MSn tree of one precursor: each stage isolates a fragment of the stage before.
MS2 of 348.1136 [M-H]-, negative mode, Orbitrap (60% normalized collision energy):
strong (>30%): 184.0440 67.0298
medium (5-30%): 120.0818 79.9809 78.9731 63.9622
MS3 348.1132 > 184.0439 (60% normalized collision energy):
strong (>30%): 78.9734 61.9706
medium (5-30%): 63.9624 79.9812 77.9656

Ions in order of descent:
C15H18N5O3S- -(C7H8N4O)-> C8H10NO2S-
Assigned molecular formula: C15H19N5O3S. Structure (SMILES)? Cc1ccc(S(=O)(=O)NCc2nnc3n2CCN(C)C3=O)c(C)c1.
